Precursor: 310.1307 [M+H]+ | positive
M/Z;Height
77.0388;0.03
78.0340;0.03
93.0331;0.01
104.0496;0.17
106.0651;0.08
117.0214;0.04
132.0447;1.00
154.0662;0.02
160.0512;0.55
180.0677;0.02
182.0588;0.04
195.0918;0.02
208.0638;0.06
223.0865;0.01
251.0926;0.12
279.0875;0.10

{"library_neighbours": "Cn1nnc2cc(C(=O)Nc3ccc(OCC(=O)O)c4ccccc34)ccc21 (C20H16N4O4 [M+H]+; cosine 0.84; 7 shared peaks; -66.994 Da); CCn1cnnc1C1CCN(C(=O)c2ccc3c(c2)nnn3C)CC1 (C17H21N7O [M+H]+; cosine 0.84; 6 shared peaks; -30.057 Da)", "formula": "C16H15N5O2", "name": "1-methyl-N-[3-(methylcarbamoyl)phenyl]-1H-1,2,3-benzotriazole-5-carboxamide", "smiles": "C(=O)(NC)c1cccc(NC(=O)c2ccc3c(c2)nnn3C)c1", "instrument": "Bruker timsTOF Pro 2", "collision_energy": "40 eV", "ccs": "169.0"}
